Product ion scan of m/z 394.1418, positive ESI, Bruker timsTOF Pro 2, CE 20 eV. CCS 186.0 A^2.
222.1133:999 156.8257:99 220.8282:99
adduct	[M+K]+
formula	C21H25NO4
fragments	222.1133 C12H16NO3+
smiles	Cc1cc(CNC(=O)c2ccccc2OCC2CCCO2)cc(C)c1O
